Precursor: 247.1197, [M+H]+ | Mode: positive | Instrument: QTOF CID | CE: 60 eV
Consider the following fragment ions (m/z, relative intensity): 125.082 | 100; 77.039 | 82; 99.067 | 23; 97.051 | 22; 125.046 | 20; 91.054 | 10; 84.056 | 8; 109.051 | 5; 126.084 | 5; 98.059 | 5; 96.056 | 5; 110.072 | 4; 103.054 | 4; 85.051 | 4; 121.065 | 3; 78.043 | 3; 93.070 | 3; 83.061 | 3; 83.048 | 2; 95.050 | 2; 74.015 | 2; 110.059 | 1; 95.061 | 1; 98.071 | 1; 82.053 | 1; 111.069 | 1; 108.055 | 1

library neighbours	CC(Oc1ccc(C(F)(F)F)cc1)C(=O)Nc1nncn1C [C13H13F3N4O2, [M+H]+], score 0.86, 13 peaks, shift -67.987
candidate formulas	C12H14N4O2 (+3.0 ppm), C12H22OS2 (+4.9 ppm), C11H18O6 (+8.5 ppm); 11 CHNOPSFCl formulas within 10 ppm
formula	C12H14N4O2
precursor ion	C12H15N4O2+
fragments	125.082 C5H9N4+, 99.067 C3H7N4+, 77.039 C6H5+
name	N-(4-methyl-4H-1,2,4-triazol-3-yl)-2-phenoxypropanamide
smiles	CC(Oc1ccccc1)C(=O)Nc1nncn1C
